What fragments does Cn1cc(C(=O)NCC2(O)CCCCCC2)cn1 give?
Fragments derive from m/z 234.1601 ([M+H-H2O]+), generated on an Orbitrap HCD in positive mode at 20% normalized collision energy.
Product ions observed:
strong (>30%): 109.039 234.160
medium (5-30%): 126.066 109.101 138.066
weak (<5%): 67.054
